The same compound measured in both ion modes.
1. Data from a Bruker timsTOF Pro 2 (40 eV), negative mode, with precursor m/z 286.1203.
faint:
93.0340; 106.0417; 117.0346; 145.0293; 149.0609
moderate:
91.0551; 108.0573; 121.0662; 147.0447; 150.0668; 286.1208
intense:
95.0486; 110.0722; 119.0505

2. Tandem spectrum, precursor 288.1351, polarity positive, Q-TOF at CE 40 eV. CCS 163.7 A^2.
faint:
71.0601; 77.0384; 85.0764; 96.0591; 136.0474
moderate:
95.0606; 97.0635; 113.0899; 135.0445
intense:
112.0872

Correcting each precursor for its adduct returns 287.1276 from 286.1203 as [M-H]-, 287.1278 from 288.1351 as [M+H]+.
formula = C15H17N3O3
fragments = from the [M-H]- precursor, 147.0447 C9H7O2-; 119.0505 C8H7O-; 110.0722 C5H8N3-; 95.0486 C6H7O-; 91.0551 C7H7-
smiles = Cc1cc(NC(=O)CCc2ccc3c(c2)OCO3)n(C)n1
